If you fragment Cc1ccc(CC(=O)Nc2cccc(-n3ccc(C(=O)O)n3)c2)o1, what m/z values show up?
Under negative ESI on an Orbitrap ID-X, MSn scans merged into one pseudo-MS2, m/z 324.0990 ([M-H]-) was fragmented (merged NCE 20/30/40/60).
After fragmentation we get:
**high (> 30 %)** 184.0510 [C10H6N3O-] / 158.0719 [C9H8N3-] / 41.9983 [CNO-] / 280.1082 [C16H14N3O2-] / 133.0404 / 67.0299 [C3H3N2-]
**mid (5–30 %)** 93.0344 [C6H5O-] / 107.0613 / 50.0034 [C3N-] / 40.0190 [C2H2N-] / 157.0403 [C9H5N2O-] / 66.0347 / 65.0143 [C3HN2-] / 41.0030 [C2HO-] / 117.0456
**low (≤ 5 %)** 156.0563 [C9H6N3-]
